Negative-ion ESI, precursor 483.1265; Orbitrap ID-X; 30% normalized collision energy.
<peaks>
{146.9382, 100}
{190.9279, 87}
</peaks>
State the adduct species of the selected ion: [M+Cl]-
Candidate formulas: C19H28O12 (-2.2 ppm), C15H33ClN4O5S2 (-2.2 ppm), C13H27ClF2N8O3S (-2.8 ppm); 121 CHNOPSFCl formulas within 5 ppm
Formula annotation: C19H28O12
Rings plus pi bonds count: 6
